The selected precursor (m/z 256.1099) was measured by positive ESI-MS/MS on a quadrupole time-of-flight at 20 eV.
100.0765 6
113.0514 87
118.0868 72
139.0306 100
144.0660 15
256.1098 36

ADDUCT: [M+H]+
CANDIDATE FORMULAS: C11H14FN3O3 (+2.8 ppm), C10H19ClFNO3 (-4.4 ppm), C11H17N3O2S (-6.0 ppm), C9H11F2N7 (-7.0 ppm); 17 CHNOPSFCl formulas within 10 ppm
FORMULA: C11H14FN3O3
FRAGMENTS: 139.0306 C6H4FN2O+, 118.0868 C5H12NO2+, 113.0514 C5H6FN2+
GROUPS: alcohol; urea; pyridine; morpholine; aryl fluoride
SMILES: O=C(Nc1ccncc1F)N1CCOCC1CO
